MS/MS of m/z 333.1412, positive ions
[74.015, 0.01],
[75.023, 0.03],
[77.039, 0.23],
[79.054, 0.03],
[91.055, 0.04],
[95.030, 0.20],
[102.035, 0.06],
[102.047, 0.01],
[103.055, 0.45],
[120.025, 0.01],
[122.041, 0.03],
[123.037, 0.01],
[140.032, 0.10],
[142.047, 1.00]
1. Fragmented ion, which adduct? [M+H]+
2. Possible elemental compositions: C18H18F2N2O2 (+0.9 ppm), C13H19ClF2N6 (+3.4 ppm), C9H24N4O7S (-8.0 ppm); 62 CHNOPSFCl formulas within 10 ppm
3. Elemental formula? C18H18F2N2O2
4. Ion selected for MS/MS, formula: C18H19F2N2O2+
5. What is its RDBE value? 10
6. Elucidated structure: c1cccc(C(CO)NC2CCN(c3c(F)cccc3F)C2=O)c1
7. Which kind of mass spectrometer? Bruker timsTOF Pro 2
8. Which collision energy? 60 eV
9. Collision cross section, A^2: 177.7
